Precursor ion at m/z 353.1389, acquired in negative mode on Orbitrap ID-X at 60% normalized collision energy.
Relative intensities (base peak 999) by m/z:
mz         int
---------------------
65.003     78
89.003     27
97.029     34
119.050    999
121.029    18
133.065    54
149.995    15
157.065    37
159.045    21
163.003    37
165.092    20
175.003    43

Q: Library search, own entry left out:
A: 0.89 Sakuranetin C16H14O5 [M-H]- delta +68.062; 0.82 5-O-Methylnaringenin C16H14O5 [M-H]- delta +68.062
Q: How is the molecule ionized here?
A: [M-H]-
Q: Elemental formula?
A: C21H22O5
Q: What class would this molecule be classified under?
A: Phenylpropanoids and polyketides > Flavonoids > Flavans
Q: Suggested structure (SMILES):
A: COc1cc(O)c(CC=C(C)C)c2c1C(=O)CC(c1ccc(O)cc1)O2
Q: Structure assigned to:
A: Isoxanthohumol(Sophora)
Q: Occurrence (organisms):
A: Humulus lupulus, Sophora flavescens, Megaselia flavescens
